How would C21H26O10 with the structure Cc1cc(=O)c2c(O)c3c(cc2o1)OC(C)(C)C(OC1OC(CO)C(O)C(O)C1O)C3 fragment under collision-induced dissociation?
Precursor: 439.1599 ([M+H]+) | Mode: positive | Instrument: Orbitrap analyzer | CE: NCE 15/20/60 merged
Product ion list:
intense: 277.107 [C15H17O5+]
moderate: 205.049 [C11H9O4+] 217.050 [C12H9O4+] 259.096 [C15H15O4+]
faint: 85.028 [C4H5O2+] 189.055 [C11H9O3+] 241.086 [C15H13O3+] 439.160 [C21H27O10+]
